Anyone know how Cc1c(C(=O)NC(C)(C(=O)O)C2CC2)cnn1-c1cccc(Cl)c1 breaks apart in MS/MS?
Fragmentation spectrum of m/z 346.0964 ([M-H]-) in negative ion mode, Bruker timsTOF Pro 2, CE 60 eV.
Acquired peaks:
-----
217.0177 19
190.0979 8
181.0397 2
164.0274 3
154.0552 10
150.0105 10
126.0114 100
81.0458 13
-----
CCS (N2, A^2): 190.4
